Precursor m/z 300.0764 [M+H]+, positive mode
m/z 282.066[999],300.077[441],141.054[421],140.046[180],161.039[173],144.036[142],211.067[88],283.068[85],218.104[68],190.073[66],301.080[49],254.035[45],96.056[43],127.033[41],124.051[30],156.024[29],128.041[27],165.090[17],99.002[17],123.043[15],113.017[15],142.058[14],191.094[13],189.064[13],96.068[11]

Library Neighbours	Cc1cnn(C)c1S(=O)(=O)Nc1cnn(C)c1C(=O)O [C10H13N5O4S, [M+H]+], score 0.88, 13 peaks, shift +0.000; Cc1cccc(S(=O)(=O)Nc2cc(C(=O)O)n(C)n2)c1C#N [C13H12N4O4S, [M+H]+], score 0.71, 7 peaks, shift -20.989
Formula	C10H13N5O4S
Fragments	282.066 C10H12N5O3S+; 161.039 C5H9N2O2S+; 140.046 C5H6N3O2+
Smiles	CCn1nccc1S(=O)(=O)Nc1cnn(C)c1C(=O)O
Name	4-(1-ethyl-1H-pyrazole-5-sulfonamido)-1-methyl-1H-pyrazole-5-carboxylic acid
Instrument	Bruker timsTOF Pro 2
Collision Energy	20 eV
Ccs	162.8
